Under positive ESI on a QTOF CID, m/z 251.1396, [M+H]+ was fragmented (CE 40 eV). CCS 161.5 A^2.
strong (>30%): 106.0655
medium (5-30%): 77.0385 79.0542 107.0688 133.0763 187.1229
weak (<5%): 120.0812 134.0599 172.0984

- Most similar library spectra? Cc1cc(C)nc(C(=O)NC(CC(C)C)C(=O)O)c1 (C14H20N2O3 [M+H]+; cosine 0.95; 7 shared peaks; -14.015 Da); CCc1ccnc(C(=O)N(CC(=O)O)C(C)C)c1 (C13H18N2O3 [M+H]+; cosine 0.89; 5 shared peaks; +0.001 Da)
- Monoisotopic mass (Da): 250.1317
- Formula: C13H18N2O3
- For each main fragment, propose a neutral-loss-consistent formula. 187.1229 C12H15N2+; 134.0599 C8H8NO+; 133.0763 C8H9N2+; 106.0655 C7H8N+; 77.0385 C6H5+
- Detected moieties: carboxylic acid; amide; pyridine
- Canonical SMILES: OC(=O)C(NC(=O)c1cc(CC)ccn1)C(C)C
